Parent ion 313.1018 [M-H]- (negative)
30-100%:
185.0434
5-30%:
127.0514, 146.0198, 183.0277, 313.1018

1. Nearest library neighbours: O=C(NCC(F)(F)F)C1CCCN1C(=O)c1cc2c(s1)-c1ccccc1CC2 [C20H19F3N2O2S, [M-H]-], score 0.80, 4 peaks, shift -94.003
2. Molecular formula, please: C17H18N2O2S
3. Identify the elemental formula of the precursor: C17H17N2O2S-
4. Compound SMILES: CC(=O)NCCNC(=O)c1cc2c(s1)-c1ccccc1CC2
5. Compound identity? N-[2-({4H,5H-naphtho[1,2-b]thiophen-2-yl}formamido)ethyl]acetamide
6. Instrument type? Bruker timsTOF Pro 2
7. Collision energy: stepped 20/40/60 eV
8. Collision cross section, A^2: 182.1
